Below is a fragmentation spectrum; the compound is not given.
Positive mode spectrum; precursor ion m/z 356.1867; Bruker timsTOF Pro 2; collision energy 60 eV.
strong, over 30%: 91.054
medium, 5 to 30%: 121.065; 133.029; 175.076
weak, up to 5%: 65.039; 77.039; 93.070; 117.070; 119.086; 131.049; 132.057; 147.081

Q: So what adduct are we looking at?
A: [M+H]+
Q: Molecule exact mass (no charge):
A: 355.1784
Q: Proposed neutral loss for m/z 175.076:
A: C10H15NO2
Q: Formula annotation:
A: C21H25NO4
Q: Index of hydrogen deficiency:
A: 10
Q: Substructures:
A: amide, alcohol, methoxy, benzene ring
Q: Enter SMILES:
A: COc1ccccc1CN(CCO)C(=O)c1ccc2c(c1)C(C)(C)CO2
